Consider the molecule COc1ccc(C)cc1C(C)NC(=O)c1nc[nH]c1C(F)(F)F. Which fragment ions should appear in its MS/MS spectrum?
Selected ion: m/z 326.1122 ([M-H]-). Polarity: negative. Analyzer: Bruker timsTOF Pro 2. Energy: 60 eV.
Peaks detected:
#mass	rel. int.	ion
106.9994	0.11
134.0095	0.10	C4HF3N2-
138.0111	0.43	C5HFN3O-
207.0451	0.20
209.0356	0.13
222.0676	0.33	C13H8N3O-
236.0476	1.00
250.0636	0.47
CCS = 176.3
